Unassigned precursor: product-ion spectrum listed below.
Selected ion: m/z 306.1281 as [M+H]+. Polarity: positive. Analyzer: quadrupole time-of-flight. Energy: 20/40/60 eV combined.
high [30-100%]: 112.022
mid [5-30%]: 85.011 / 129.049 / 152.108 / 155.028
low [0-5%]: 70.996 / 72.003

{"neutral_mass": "305.1198", "precursor_ion": "C15H20N3O2S+", "fragments": "155.028 C6H7N2OS+, 152.108 C9H14NO+, 129.049 C5H9N2S+, 112.022 C5H6NS+", "formula": "C15H19N3O2S", "rdbe": "8", "groups": "urea; benzene ring; thiazole", "name": "3-[(5-methyl-1,3-thiazol-2-yl)methyl]-1-[2-(4-methylphenoxy)ethyl]urea", "smiles": "Cc1ccc(OCCNC(=O)NCc2ncc(C)s2)cc1"}
